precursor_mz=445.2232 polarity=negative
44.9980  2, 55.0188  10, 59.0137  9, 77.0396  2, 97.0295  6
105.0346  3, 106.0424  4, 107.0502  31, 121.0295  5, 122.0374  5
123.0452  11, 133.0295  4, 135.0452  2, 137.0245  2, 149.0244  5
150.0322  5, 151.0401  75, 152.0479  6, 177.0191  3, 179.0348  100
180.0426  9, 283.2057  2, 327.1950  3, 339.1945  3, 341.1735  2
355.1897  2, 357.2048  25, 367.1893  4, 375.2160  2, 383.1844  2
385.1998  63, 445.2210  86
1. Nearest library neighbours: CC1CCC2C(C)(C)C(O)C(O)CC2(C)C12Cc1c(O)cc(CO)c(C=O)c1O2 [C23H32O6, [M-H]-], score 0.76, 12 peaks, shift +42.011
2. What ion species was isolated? [M-H]-
3. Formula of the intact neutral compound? C25H34O7
4. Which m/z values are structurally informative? 59.0137 = acetate or sugar cross-ring ion
5. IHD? 9
6. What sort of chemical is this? Organoheterocyclic compounds > Benzofurans
7. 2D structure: CC(=O)OC1C(O)CC2(C)C(CCC(C)C23Cc2c(O)cc(CO)c(C=O)c2O3)C1(C)C
8. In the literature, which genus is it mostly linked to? Stachybotrys
9. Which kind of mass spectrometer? Orbitrap ID-X, MSn scans merged into one pseudo-MS2
10. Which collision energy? merged NCE 20/40/60
